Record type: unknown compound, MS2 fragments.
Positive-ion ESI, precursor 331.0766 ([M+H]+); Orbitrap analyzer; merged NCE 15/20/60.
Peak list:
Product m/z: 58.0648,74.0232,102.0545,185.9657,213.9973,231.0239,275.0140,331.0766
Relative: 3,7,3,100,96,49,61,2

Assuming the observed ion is [M+H]+, M is 331.0766 - 1.0073 = 330.0693 Da.
Allowing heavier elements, C12H19BrN4O2 fits at +0.6 ppm (RDBE 5).
Candidate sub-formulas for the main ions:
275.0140 C8H12BrN4O2+, loss of butene (C4H8)
231.0239 C7H12BrN4+, loss of C5H8O2 (Boc group as isobutene + CO2)
213.9973 C7H9BrN3+, loss of C5H11NO2
185.9657 C5H5BrN3+, loss of C7H15NO2
74.0232 C2H4NO2+, loss of C10H16BrN3
Product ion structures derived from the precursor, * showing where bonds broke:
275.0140 *OC(=O)NCCCNc1ncc(Br)cn1
231.0239 *NCCCNc1ncc(Br)cn1
213.9973 *CCCNc1ncc(Br)cn1
185.9657 *CNc1ncc(Br)cn1
Taken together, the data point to CC(C)(C)OC(=O)NCCCNc1ncc(Br)cn1 (C12H19BrN4O2).
